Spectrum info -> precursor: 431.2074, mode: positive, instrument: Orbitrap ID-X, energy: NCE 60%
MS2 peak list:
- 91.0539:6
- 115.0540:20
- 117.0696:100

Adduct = [M+H]+
Formula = C25H26N4O3
Fragments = 117.0696 C9H9+, 115.0540 C9H7+, 91.0539 C7H7+
Name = N-(4-{5-[1-(1-PHENYLCYCLOPROPANECARBONYL)PIPERIDIN-4-YL]-1,2,4-OXADIAZOL-3-YL}PHENYL)ACETAMIDE
Smiles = CC(=O)Nc1ccc(-c2noc(C3CCN(C(=O)C4(c5ccccc5)CC4)CC3)n2)cc1
